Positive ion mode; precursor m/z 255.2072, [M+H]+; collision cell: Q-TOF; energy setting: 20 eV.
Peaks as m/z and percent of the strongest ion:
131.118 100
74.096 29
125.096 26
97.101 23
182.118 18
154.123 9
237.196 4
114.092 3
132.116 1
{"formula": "C14H26N2O2", "smiles": "CC(C)CNC(=O)CNC(=O)CC1CCCCC1", "name": "2-(2-cyclohexylacetamido)-N-(2-methylpropyl)acetamide"}
